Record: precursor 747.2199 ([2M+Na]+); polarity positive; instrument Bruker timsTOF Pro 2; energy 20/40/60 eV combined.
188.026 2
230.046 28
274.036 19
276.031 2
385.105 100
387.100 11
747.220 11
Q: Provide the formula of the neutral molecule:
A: C17H19ClN4O3
Q: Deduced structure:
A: CCc1nc(C(=O)N2CCCCC2C(=O)O)nn1-c1ccccc1Cl
